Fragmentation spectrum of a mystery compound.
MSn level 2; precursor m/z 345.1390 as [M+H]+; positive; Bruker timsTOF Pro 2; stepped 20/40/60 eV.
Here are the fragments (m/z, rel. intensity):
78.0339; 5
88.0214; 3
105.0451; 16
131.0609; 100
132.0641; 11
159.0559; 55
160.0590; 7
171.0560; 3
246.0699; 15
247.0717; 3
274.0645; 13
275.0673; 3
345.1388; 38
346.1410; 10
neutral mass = 344.1307
formula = C17H20N4O2S
rdbe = 10
groups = amide; thioether; pyridine; imidazole
smiles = CN(C(=O)C1CSCN1C(=O)Cc1cn2ccccc2n1)C1CC1
